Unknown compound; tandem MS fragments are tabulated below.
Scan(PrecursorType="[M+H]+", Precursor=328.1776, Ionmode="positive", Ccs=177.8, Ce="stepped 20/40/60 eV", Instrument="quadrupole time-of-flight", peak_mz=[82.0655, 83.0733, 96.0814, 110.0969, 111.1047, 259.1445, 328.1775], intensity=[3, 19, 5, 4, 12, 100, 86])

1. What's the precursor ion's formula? C17H22N5O2+
2. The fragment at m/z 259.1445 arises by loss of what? C2H3N3
3. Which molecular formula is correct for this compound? C17H21N5O2
4. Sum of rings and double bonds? 10
5. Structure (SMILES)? COc1cc(C#N)ccc1OCCN1CCCCC1c1nc[nH]n1
6. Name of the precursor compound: 3-methoxy-4-{2-[2-(1H-1,2,4-triazol-3-yl)piperidin-1-yl]ethoxy}benzonitrile
